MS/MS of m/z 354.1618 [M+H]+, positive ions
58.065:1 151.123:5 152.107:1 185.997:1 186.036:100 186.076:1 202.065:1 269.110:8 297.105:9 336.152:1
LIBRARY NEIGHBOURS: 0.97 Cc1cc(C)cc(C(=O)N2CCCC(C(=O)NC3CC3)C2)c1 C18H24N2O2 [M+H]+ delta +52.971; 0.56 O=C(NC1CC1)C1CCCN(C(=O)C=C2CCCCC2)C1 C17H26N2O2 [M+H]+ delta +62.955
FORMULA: C17H21F2N3O3
PRECURSOR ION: C17H22F2N3O3+
FRAGMENTS: 297.105 C14H15F2N2O3+, 269.110 C13H15F2N2O2+, 186.036 C8H6F2NO2+
SMILES: O=C(NC1CC1)C1CCCN(C(=O)c2cccnc2OCC(F)F)C1
INSTRUMENT: Orbitrap ID-X
COLLISION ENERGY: 30% (normalized)
